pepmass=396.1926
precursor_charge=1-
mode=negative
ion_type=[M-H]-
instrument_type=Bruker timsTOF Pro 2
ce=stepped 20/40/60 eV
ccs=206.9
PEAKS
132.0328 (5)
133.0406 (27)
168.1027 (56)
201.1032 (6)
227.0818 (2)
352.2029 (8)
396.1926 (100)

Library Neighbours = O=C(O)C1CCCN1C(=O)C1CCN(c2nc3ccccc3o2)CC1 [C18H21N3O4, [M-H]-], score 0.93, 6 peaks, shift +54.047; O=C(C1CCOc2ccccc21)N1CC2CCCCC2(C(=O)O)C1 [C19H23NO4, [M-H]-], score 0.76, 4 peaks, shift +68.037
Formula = C22H27N3O4
Smiles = O=C(O)C1CC2CCCCC2N1C(=O)C1CCN(c2nc3ccccc3o2)CC1
